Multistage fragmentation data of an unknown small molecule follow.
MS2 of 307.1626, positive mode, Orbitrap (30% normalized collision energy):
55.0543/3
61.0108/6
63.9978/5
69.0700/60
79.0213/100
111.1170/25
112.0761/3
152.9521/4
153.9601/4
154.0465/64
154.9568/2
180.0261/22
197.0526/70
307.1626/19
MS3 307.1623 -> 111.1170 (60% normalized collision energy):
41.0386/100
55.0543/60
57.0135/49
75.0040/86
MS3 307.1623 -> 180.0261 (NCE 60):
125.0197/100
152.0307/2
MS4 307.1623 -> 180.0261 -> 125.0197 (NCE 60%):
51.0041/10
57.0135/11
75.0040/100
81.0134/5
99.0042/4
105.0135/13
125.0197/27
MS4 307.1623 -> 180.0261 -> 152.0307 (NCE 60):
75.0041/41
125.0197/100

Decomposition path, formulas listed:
C17H21F2N2O+ -(C9H6F2N2O)-> C8H15+
C17H21F2N2O+ -(C8H17N)-> C9H4F2NO+ -(C2HNO)-> C7H3F2+
C17H21F2N2O+ -(C8H17N)-> C9H4F2NO+ -(CO)-> C8H4F2N+
The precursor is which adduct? [M+H]+
Give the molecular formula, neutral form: C17H20F2N2O
SMILES: CC1(C)CCC(NC(=O)c2cc3c(F)cc(F)cc3[nH]2)CC1
